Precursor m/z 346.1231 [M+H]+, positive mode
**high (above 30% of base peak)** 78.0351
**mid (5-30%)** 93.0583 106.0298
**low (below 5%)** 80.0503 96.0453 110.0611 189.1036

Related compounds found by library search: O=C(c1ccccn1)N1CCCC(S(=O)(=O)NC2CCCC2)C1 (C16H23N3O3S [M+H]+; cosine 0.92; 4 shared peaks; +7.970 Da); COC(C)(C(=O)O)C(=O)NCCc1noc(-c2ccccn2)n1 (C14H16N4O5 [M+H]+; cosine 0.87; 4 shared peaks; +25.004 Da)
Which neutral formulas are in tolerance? C12H14F3N7O2 (-0.8 ppm), C17H19N3O3S (+3.2 ppm), C9H15F4N7O3 (-4.1 ppm); 70 CHNOPSFCl formulas within 10 ppm
What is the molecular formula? C17H19N3O3S
Major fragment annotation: 106.0298 C6H4NO+; 93.0583 C6H7N+; 78.0351 C5H4N+
Tentative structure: O=C(c1ccccn1)N1CCCC(S(=O)(=O)Nc2ccccc2)C1
Instrument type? Bruker timsTOF Pro 2
Collision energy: 60 eV
CCS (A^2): 175.2
